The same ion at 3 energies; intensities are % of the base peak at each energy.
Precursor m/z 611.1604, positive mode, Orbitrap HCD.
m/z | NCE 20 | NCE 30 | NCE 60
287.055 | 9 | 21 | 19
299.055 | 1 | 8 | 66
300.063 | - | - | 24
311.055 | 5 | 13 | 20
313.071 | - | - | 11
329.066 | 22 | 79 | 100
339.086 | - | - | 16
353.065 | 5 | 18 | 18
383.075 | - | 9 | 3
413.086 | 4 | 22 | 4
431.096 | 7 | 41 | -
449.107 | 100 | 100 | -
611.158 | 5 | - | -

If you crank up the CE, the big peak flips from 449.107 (C21H21O11+) to 329.066 (C17H13O7+).
Adduct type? [M+H]+
Label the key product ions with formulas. 449.107 C21H21O11+; 431.096 C21H19O10+; 413.086 C21H17O9+; 353.065 C19H13O7+; 329.066 C17H13O7+; 313.071 C17H13O6+; 311.055 C17H11O6+; 300.063 C16H12O6+
Composition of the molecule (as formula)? C27H30O16
Anyone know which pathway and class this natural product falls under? Shikimates and Phenylpropanoids; Flavonoids; Flavones
Library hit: 2''-O-beta-L-galactopyranosylorientin
Output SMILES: O=c1cc(-c2ccc(O)c(O)c2)oc2c(C3OC(CO)C(O)C(O)C3OC3OC(CO)C(O)C(O)C3O)c(O)cc(O)c12
Most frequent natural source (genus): Trollius
